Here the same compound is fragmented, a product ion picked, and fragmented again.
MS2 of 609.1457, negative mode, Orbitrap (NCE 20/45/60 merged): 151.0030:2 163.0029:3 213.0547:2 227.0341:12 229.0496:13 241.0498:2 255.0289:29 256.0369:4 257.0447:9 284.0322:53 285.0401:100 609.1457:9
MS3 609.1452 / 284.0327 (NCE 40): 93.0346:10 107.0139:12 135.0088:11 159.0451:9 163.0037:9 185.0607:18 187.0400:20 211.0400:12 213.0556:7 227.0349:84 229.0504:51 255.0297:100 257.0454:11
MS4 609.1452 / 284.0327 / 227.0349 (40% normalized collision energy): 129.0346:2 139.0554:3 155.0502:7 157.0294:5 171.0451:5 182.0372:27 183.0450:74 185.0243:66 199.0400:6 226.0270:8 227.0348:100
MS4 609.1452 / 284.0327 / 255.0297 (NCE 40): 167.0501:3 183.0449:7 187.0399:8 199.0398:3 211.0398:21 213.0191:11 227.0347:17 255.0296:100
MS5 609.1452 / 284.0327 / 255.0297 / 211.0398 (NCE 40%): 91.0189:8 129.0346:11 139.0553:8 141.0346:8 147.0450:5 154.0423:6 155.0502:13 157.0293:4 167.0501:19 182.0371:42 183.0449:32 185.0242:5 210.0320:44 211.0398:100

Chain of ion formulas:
C27H29O16-, minus C12H21O10 gives C15H8O6-, minus CHO gives C14H7O5-, minus CO2 gives C13H7O3-
1. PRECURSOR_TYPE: [M-H]-
2. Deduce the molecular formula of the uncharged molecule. C27H30O16
3. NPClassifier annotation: Shikimates and Phenylpropanoids; Flavonoids
4. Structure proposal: O=c1c(OC2OC(COC3OC(CO)C(O)C(O)C3O)C(O)C(O)C2O)c(-c2ccc(O)cc2)oc2cc(O)cc(O)c12
5. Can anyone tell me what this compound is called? Kaempferol 3-O-gentiobioside
